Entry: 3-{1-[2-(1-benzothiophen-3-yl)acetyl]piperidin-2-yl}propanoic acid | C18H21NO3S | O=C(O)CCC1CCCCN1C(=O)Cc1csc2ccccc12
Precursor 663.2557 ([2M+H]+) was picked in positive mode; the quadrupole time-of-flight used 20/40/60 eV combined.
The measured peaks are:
+++, >30%:
332.131 [C18H22NO3S+]; 140.108 [C8H14NO+]
++, 5-30%:
158.117 [C8H16NO2+]; 147.026 [C9H7S+]
CCS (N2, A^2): 238.7
